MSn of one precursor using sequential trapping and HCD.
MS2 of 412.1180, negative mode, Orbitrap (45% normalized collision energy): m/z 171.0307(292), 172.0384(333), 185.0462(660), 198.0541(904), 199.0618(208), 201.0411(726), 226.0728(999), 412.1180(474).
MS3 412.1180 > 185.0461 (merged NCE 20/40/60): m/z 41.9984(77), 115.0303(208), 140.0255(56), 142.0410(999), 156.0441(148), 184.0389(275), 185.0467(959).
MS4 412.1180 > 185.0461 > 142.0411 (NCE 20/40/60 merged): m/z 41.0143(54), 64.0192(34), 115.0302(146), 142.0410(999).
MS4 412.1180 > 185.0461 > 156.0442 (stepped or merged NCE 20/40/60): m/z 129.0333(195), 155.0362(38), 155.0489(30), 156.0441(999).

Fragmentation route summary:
C20H19ClN5O3- -(C11H14ClNO2)-> C9H5N4O- -(CHNO)-> C8H4N3-
C20H19ClN5O3- -(C11H14ClNO2)-> C9H5N4O- -(CHO)-> C8H4N4-
What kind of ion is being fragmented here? [M-H]-
Determine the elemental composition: C20H20ClN5O3
Propose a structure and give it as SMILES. CC(c1ccccc1Cl)N1CCN(c2cc3nc[nH]c(=O)c3cc2[N+](=O)[O-])CC1
